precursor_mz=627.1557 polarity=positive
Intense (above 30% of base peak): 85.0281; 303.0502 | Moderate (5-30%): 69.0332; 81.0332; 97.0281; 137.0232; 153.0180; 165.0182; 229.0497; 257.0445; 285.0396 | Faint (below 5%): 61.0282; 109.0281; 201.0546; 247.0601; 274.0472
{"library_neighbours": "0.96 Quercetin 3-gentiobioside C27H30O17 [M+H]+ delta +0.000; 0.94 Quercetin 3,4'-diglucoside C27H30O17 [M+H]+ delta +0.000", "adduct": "[M+H]+", "formula": "C27H30O17", "diagnostic_ions": "153.0180 = flavonoid A-ring RDA ion (1,3A+)", "class": "Flavonoids / Flavonoid glycosides", "groups": "phenol, alcohol, glycoside, benzene ring", "smiles": "O=c1c(OC2OC(CO)C(OC3OC(CO)C(O)C(O)C3O)C(O)C2O)c(-c2ccc(O)c(O)c2)oc2cc(O)cc(O)c12", "reported_from": "Prunus persica, Prunus dulcis and 1 more", "instrument": "Orbitrap ID-X", "collision_energy": "NCE 60%"}
